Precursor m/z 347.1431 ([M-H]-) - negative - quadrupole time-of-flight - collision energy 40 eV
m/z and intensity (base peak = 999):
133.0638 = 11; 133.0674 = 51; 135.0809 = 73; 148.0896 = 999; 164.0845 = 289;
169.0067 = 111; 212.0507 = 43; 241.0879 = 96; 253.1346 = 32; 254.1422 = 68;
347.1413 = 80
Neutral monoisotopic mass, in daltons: 348.1508. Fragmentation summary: 169.0067 C6H5N2O2S-, 148.0896 C10H12O-, 135.0809 C9H11O-. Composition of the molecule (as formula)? C18H24N2O3S. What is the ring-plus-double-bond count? 8. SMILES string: CCOc1cc(C)c(C(C)C)cc1S(=O)(=O)NCc1ccncc1. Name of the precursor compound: 2-ethoxy-4-methyl-5-(propan-2-yl)-N-[(pyridin-4-yl)methyl]benzene-1-sulfonamide.
